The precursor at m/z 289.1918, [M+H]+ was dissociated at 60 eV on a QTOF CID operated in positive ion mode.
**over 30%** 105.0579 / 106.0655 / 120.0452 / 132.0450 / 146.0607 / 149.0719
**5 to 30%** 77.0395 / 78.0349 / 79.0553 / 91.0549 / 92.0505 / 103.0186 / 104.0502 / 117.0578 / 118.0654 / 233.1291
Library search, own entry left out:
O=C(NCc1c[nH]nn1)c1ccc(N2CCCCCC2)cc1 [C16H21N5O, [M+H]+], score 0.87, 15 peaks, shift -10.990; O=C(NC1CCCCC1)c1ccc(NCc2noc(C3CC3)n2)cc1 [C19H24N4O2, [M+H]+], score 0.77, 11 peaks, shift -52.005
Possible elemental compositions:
C17H24N2O2 (+2.6 ppm), C12H25ClN6 (+5.6 ppm), C10H21FN8O (+7.9 ppm); 11 CHNOPSFCl formulas within 10 ppm
Give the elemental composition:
C17H24N2O2
What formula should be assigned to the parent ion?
C17H25N2O2+
Do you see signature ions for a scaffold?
77.0395 = phenyl
Inferred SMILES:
N(C(=O)c1ccc(N2CCCCC2)cc1)C1CCCOC1
